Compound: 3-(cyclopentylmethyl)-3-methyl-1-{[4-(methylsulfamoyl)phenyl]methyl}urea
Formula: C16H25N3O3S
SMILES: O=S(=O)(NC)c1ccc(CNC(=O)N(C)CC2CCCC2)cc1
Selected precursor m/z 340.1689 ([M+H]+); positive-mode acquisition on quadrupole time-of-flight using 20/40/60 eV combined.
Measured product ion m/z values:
{(340.170,100) <C16H26N3O3S+>; (261.160,13); (258.091,3) <C10H16N3O3S+>; (245.165,12) <C15H21N2O+>; (140.108,9) <C8H14NO+>; (120.082,51) <C8H10N+>; (114.129,34) <C7H16N+>; (83.086,38) <C6H11+>}
CCS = 187.9
